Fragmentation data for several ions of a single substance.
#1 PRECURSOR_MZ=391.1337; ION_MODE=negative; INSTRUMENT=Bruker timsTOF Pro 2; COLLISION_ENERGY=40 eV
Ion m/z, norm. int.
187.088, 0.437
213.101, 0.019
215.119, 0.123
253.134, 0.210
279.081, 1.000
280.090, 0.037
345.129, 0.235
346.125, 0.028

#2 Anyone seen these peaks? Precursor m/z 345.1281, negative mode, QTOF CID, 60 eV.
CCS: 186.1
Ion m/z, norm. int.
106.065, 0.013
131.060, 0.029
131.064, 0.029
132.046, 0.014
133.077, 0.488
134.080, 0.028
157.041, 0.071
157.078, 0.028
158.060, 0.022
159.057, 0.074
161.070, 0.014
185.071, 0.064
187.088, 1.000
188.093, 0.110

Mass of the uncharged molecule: 346.1355 from 391.1337 as [M+HCOO]-; 346.1354 from 345.1281 as [M-H]-.
Suggest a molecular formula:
C18H22N2O3S
Which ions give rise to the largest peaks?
from the [M-H]- precursor, 187.088 C11H11N2O-; 185.071 C11H9N2O-; 159.057 C9H7N2O-; 157.041 C9H5N2O-; 133.077 C8H9N2-
Identity:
N-[3-(1,1-dioxo-1lambda6,2-thiazolidin-2-yl)-4-methylphenyl]bicyclo[2.2.1]hept-5-ene-2-carboxamide
Identify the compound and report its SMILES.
Cc1ccc(NC(=O)C2CC3C=CC2C3)cc1N1CCCS1(=O)=O
